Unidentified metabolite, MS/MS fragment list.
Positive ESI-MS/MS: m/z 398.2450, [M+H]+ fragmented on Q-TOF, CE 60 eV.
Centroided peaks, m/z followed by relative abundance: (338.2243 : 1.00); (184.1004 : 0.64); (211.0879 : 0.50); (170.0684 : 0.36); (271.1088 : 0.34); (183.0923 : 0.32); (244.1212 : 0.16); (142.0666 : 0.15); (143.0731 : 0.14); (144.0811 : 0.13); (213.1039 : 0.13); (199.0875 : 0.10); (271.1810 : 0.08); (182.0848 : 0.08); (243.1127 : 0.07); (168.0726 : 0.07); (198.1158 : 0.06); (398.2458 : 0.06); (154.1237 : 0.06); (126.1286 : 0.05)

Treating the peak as [M+H]+ leaves a neutral of 398.2450 - 1.0073 = 397.2377 Da.
10 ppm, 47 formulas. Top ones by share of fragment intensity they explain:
C23H31N3O3 +3.0 ppm, 90%
C21H28FN7 -3.3 ppm, 73%
C17H32N7O2P +5.6 ppm, 71%
A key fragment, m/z 244.1212, matches C14H16N2O2+ derived from C23H31N3O3 and has no counterpart in C21H28FN7.
With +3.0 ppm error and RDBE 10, C23H31N3O3 fits the fragments better than the alternatives.
MS2 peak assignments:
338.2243 C21H28N3O+, loss of acetic acid (C2H4O2)
271.1088 C15H15N2O3+, loss of C8H17N
211.0879 C13H11N2O+, loss of C10H21NO2
184.1004 C12H12N2+, loss of C11H20NO3
183.0923 C12H11N2+, loss of C11H21NO3
The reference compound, CCCC1CCCN(C(=O)c2ccc(-n3nc(C)c(CCC(=O)O)c3C)cc2)C1, has the formula C23H31N3O3.
